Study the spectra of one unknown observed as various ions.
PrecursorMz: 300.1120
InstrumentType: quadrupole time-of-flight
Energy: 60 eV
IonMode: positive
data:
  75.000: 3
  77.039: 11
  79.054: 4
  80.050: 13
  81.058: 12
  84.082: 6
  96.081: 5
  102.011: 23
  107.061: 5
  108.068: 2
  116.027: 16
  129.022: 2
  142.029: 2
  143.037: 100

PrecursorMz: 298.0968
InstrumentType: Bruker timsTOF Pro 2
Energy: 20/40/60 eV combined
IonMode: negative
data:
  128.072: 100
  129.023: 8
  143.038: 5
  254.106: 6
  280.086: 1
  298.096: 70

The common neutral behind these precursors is 299.1047 from 300.1120 as [M+H]+, 299.1041 from 298.0968 as [M-H]-.
Proposed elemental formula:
C13H18ClN3O3
Annotated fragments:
from the [M-H]- precursor, 254.106 C12H17ClN3O-; 143.038 C6H8ClN2-; 129.023 C5H6ClN2-; 128.072 C6H10NO2-
Structure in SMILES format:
Cc1nn(CC(=O)NC2(C(=O)O)CCCC2)c(C)c1Cl
